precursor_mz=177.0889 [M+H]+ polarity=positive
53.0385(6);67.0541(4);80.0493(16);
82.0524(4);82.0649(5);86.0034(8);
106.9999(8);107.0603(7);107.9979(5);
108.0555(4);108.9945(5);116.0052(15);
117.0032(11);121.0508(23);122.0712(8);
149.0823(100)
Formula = C7H8N6
Fragments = 107.0603 C6H7N2+; 82.0524 C4H6N2+
Class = Organoheterocyclic compounds > Azoles > Tetrazoles
Smiles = C1Cc2[nH]nc(-c3nn[nH]n3)c2C1
Instrument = Orbitrap ID-X
Collision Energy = 30% (normalized)
